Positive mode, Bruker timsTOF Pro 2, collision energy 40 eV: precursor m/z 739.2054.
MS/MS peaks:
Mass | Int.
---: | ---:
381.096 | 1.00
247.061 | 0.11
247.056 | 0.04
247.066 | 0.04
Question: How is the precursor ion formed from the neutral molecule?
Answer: [2M+Na]+
Question: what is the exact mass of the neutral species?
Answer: 358.1084
Question: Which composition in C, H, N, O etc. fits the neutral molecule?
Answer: C19H19ClN2O3
